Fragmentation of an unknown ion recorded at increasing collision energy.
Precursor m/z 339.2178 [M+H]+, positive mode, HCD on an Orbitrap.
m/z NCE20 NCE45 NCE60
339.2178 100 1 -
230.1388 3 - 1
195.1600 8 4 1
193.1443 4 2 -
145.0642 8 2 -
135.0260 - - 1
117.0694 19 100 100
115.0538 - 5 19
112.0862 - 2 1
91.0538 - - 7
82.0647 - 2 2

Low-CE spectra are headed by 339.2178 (C20H27N4O+); high-CE spectra are headed by 117.0694 (C9H9+).
Identify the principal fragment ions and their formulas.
117.0694 C9H9+; 115.0538 C9H7+
What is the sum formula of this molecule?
C20H26N4O
Please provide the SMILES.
CCCn1cnnc1C1CCN(C(=O)C2(c3ccccc3)CC2)CC1
What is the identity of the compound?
1-(1-PHENYLCYCLOPROPANECARBONYL)-4-(4-PROPYL-4H-1,2,4-TRIAZOL-3-YL)PIPERIDINE
